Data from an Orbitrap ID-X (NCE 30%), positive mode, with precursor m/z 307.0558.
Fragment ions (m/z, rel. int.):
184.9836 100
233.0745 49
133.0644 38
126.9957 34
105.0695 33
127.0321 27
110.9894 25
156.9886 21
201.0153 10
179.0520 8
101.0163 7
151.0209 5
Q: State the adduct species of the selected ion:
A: [M+H]+
Q: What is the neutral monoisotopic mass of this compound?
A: 306.0497
Q: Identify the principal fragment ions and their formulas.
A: 233.0745 C12H13N2OS+, 184.9836 C6H5N2OS2+, 179.0520 C10H11OS+, 156.9886 C5H5N2S2+, 133.0644 C9H9O+, 127.0321 C5H7N2S+, 126.9957 C4H3N2OS+, 105.0695 C8H9+
Q: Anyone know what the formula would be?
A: C14H14N2O2S2
Q: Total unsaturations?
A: 9
Q: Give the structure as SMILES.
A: c1(N2C(=O)CSC2c2ccccc2OCC)nccs1
